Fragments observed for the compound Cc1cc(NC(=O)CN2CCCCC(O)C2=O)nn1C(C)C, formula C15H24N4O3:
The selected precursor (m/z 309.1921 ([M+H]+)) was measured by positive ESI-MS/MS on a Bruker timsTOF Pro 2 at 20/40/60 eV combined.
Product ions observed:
85.065	0.09 (C5H9O+)
98.072	0.03 (C4H8N3+)
114.092	0.55 (C6H12NO+)
140.119	0.09 (C7H14N3+)
142.087	0.48 (C7H12NO2+)
170.082	1.00 (C8H12NO3+)
291.182	0.22 (C15H23N4O2+)
309.193	0.16 (C15H25N4O3+)
